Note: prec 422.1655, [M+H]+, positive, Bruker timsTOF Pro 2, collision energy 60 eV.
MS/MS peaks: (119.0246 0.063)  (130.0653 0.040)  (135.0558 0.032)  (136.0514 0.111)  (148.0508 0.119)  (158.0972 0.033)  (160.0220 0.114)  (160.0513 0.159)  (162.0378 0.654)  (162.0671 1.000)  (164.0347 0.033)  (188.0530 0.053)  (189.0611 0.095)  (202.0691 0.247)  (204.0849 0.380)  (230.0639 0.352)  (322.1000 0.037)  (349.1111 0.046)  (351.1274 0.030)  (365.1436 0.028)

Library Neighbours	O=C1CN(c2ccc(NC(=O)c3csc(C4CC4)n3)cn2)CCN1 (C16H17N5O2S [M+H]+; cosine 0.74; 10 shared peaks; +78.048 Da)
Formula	C22H23N5O2S
Smiles	CC(C)c1ccc(-c2nc(C(=O)Nc3ccc(N4CCNC(=O)C4)nc3)cs2)cc1
